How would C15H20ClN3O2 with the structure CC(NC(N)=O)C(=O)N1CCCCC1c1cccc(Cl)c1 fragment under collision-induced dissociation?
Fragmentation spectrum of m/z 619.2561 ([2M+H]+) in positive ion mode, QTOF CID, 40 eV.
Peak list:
Mz 196.0894 Int 100 "C11H15ClN+", Mz 267.1266 Int 84 "C14H20ClN2O+"
